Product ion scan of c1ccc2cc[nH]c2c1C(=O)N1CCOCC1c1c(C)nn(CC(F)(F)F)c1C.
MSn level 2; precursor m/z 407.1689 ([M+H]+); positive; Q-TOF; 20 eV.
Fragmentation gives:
- W (up to 5%): 221.0899
- S (over 30%): 144.0451 / 187.0875 / 229.0981 / 407.1695
CCS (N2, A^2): 194.4
